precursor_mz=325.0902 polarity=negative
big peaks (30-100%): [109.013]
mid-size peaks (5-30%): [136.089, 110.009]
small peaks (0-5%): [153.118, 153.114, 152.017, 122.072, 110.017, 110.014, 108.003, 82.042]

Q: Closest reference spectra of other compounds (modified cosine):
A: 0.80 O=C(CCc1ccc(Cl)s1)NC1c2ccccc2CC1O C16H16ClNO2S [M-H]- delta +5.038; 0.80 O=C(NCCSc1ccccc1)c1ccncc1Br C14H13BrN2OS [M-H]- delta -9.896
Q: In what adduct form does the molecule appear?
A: [M-H]-
Q: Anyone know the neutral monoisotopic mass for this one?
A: 326.0968
Q: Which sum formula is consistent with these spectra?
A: C14H19ClN4OS
Q: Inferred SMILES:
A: Cc1nnc(C(NC(=O)CCc2ccc(Cl)s2)C(C)C)[nH]1
Q: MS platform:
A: Bruker timsTOF Pro 2
Q: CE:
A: 60 eV
Q: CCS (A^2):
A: 180.8
